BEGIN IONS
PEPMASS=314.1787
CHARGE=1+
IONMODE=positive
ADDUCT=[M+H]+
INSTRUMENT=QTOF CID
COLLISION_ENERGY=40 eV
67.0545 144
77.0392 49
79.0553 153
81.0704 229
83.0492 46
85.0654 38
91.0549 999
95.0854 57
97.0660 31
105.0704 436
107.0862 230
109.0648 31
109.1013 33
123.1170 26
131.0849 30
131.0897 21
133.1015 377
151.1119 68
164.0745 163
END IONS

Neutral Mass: 313.1712
Precursor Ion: C16H28NO3S+
Fragments: 133.1015 C10H13+; 105.0704 C8H9+; 91.0549 C7H7+
Formula: C16H27NO3S
Rdbe: 4
Groups: amide
Smiles: O=C(NCC1CCCCS1(=O)=O)C1CC1C1CCCCC1
Name: 2-cyclohexyl-N-[(1,1-dioxo-1lambda6-thian-2-yl)methyl]cyclopropane-1-carboxamide
